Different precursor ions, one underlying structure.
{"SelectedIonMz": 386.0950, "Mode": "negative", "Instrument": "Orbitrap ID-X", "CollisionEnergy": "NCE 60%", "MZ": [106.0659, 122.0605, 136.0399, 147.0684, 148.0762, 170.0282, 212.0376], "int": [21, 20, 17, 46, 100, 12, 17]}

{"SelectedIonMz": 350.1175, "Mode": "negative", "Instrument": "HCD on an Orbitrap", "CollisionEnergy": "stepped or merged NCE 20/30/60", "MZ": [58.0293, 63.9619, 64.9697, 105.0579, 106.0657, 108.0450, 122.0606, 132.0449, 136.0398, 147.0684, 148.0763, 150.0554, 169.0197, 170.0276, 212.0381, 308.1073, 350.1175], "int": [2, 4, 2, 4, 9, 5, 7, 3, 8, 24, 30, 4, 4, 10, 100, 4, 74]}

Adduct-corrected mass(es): 351.1256 from 386.0950 as [M+Cl]-; 351.1248 from 350.1175 as [M-H]-.
Question: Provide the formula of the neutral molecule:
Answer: C16H21N3O4S
Question: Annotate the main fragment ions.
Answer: from the [M-H]- precursor, 212.0381 C9H10NO3S-, 170.0276 C7H8NO2S-, 148.0763 C9H10NO-, 147.0684 C9H9NO-, 106.0657 C7H8N-
Question: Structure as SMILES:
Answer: CC(=O)Nc1cc(S(=O)(=O)N2CCN(C3CC3)C(=O)C2)ccc1C
